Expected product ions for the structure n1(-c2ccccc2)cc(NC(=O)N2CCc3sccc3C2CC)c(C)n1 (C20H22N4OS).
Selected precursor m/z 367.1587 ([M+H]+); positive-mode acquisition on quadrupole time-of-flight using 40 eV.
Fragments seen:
# dominant [over 30%]
200.083
# intermediate [5 to 30%]
172.087, 157.077, 151.058, 130.066
# minor [up to 5%]
183.056, 182.072, 173.071, 145.077, 131.062, 111.027, 97.040, 93.058
CCS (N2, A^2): 197.4
